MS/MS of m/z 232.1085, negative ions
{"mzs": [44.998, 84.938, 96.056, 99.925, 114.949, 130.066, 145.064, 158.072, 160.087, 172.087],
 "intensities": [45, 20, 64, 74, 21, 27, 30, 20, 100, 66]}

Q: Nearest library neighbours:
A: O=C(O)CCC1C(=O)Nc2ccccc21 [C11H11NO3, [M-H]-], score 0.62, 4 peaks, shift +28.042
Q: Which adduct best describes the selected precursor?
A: [M-H]-
Q: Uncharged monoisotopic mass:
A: 233.1164
Q: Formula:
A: C12H15N3O2
Q: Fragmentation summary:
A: 172.087 C10H10N3-; 160.087 C9H10N3-; 44.998 CHO2-
Q: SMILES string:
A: Cc1cc2nc(C)c(CCC(=O)O)c(C)n2n1
Q: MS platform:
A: Orbitrap ID-X
Q: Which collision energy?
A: NCE 60
